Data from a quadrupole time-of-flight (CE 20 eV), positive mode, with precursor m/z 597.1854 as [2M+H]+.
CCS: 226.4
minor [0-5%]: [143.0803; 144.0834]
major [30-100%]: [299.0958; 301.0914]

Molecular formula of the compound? C14H16ClFN2O2
Write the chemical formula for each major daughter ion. 299.0958 C14H17ClFN2O2+
Propose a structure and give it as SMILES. CC(NC(=O)C1CCCC(=O)N1)c1cccc(Cl)c1F
